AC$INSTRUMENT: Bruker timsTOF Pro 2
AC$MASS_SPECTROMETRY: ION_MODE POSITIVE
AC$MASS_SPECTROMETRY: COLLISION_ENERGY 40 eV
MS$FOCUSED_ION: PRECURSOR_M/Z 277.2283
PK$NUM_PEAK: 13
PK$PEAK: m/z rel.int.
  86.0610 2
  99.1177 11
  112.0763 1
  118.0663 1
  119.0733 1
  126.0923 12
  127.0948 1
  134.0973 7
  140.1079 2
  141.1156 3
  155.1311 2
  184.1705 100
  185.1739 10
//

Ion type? [M+H]+
Elemental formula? C17H28N2O
Q: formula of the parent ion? C17H29N2O+
Determine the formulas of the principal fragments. 184.1705 C11H22NO+; 126.0923 C7H12NO+; 99.1177 C7H15+
Structure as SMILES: CCCC(C)(CC)C(=O)NCC(C)Nc1ccccc1
Proper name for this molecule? 2-ethyl-2-methyl-N-[2-(phenylamino)propyl]pentanamide
